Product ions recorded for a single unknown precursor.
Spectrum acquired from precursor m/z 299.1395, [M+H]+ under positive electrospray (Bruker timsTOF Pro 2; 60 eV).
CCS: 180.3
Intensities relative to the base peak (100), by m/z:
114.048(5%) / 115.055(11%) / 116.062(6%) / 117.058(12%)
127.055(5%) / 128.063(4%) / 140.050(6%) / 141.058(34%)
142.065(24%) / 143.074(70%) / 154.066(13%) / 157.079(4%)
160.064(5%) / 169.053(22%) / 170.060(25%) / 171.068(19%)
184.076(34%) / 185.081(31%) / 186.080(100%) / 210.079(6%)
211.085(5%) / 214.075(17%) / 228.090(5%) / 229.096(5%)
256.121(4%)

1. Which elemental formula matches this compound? C17H18N2O3
2. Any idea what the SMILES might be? COc1ccc(-c2cncc(C(=O)NC3CCOC3)c2)cc1
3. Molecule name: 5-(4-methoxyphenyl)-N-[(3R)-oxolan-3-yl]pyridine-3-carboxamide
